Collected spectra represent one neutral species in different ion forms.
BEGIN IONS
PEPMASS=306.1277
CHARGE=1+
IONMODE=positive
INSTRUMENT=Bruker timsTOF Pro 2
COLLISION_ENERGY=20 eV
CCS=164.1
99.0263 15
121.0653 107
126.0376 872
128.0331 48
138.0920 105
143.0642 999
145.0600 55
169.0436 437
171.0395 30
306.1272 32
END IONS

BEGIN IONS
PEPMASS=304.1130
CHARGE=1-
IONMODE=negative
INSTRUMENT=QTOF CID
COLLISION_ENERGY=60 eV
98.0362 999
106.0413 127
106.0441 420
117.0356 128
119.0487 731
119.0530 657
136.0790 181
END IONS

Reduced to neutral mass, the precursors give 305.1204 from 306.1277 as [M+H]+; 305.1203 from 304.1130 as [M-H]-.
Q: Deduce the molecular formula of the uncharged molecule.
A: C15H19N3O2S
Q: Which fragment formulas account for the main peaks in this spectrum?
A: from the [M-H]- precursor, 119.0487 C8H7O-, 117.0356 C8H5O-
Q: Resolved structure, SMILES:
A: CCc1cnc(CNC(=O)NCCc2ccc(O)cc2)s1
